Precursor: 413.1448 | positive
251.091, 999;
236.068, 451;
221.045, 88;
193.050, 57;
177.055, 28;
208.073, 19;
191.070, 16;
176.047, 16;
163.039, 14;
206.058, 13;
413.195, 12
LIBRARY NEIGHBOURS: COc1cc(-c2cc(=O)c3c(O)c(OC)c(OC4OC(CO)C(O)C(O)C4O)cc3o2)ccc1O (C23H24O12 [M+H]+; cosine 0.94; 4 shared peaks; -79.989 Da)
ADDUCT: [M+H]+
FORMULA: C19H24O10
PRECURSOR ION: C19H25O10+
FRAGMENTS: 251.091 C13H15O5+; 236.068 C12H12O5+
NEUTRAL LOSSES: C6H10O5 (an anhydrohexose) to 251.091
CLASS: Coumarin glycosides
SMILES: c1c(OC)c(OC2OC(CO)C(O)C(O)C2O)c2oc(=O)c(C)c(OC)c2c1C
INSTRUMENT: Orbitrap ID-X
COLLISION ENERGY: stepped or merged NCE 20/30/60
